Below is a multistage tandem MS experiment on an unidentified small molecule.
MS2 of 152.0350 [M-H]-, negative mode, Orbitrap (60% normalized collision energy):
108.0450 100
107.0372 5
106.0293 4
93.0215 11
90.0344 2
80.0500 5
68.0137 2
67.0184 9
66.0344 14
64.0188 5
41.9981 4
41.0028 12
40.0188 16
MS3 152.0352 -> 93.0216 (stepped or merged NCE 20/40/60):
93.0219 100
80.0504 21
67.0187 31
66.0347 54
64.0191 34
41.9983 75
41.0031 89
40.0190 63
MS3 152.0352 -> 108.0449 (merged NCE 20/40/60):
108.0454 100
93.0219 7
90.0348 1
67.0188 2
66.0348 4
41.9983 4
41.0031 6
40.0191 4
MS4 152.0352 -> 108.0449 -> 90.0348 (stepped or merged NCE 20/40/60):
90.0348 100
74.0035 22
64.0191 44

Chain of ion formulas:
C7H6NO3- -(C2H3O2)-> C5H3NO-
C7H6NO3- -(CO2)-> C6H6NO- -(H2O)-> C6H4N-
Molecular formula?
C7H7NO3
Deduced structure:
Cc1cc[nH]c(=O)c1C(=O)O
